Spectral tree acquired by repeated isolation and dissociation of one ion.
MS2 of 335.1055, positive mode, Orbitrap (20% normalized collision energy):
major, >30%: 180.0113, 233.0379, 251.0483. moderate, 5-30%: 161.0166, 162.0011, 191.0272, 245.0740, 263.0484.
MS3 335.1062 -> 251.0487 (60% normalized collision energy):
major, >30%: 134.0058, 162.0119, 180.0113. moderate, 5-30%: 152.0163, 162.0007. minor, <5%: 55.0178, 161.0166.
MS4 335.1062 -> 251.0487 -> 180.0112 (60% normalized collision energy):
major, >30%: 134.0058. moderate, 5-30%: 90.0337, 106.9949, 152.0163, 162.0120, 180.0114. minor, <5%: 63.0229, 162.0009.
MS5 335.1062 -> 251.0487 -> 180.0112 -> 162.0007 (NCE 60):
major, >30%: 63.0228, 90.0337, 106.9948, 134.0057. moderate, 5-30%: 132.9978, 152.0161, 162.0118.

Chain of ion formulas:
C16H19N2O4S+ -(C5H8O)-> C11H11N2O3S+
Ion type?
[M+H]+
MolecularFormula:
C16H18N2O4S
Structure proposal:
O=C(O)CCN(C(=O)c1cccc2scnc12)C1CCOCC1
Which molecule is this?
3-[1-(1,3-benzothiazol-4-yl)-N-(oxan-4-yl)formamido]propanoic acid
